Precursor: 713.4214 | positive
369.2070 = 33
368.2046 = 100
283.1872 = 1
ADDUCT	[2M+Na]+
NEUTRAL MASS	345.2165
FORMULA	C18H27N5O2
INSTRUMENT	Bruker timsTOF Pro 2
COLLISION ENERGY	60 eV
CCS	265.0
